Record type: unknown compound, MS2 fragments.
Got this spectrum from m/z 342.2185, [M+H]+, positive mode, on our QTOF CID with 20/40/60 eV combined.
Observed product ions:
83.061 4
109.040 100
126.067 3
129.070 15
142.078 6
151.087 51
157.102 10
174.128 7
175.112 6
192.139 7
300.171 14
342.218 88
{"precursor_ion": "C20H28N3O2+", "fragments": "151.087 C8H11N2O+, 129.070 C10H9+, 109.040 C5H5N2O+", "formula": "C20H27N3O2", "rdbe": "9", "smiles": "CC(C)n1cc(C(=O)NCC2(CC)OCCc3ccccc32)c(C)n1"}
